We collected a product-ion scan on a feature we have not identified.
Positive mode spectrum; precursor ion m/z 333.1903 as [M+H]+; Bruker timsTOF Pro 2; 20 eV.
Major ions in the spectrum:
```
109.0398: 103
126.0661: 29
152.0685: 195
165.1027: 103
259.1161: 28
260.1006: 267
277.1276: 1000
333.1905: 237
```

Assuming [M+H]+, what neutral mass results? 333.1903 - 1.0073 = 332.1830 Da.
28 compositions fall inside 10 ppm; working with C15H23F3N4O (+1.9 ppm; RDBE 5).
The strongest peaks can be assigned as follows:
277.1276 C11H16F3N4O+, loss of butene (C4H8)
260.1006 C11H13F3N3O+, loss of C4H11N
165.1027 C9H13N2O+, loss of C6H11F3N2
152.0685 C6H9F3N+, loss of C9H15N3O
109.0398 C5H5N2O+, loss of C10H19F3N2
These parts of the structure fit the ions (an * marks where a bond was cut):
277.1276 *n1nc(C(=O)N2CC(N)CCC2C(F)(F)F)cc1C
165.1027 *C(=O)c1cc(C)n(C(C)(C)C)n1
109.0398 *C(=O)c1cc(C)n(*)n1
ID: Cc1cc(C(=O)N2CC(N)CCC2C(F)(F)F)nn1C(C)(C)C  FORMULA: C15H23F3N4O
